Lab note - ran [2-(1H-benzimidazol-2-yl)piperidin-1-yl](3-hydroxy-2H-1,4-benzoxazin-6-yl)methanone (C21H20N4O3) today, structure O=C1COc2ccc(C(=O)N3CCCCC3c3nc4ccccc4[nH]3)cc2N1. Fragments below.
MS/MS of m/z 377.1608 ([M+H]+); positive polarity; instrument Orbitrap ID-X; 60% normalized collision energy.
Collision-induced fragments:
84.0804/9 <C5H10N+>
119.0600/4 <C7H7N2+>
148.0389/7 <C8H6NO2+>
166.0495/5
176.0340/100 <C9H6NO3+>
